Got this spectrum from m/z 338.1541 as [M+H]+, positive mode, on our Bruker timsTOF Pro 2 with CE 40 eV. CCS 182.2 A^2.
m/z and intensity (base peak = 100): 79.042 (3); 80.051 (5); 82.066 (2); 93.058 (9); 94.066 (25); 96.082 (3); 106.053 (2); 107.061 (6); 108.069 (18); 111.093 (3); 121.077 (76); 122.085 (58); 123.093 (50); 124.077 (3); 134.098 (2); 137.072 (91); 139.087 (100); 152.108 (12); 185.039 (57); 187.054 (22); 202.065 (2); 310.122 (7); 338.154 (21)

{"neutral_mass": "337.1460", "precursor_ion": "C16H24N3O3S+", "fragments": "123.093 C7H11N2+; 122.085 C7H10N2+; 121.077 C7H9N2+; 108.069 C6H8N2+; 94.066 C6H8N+", "formula": "C16H23N3O3S", "rdbe": "7", "groups": "aniline nitrogen; sulfonamide; pyridine; pyrrolidine", "smiles": "O=S(=O)(c1ccc(N(C)C)nc1)N1CC2(CCC2)C2COCC21", "name": "5-({hexahydrospiro[cyclobutane-1,3'-furo[3,4-b]pyrrol]-1'-yl}sulfonyl)-N,N-dimethylpyridin-2-amine"}
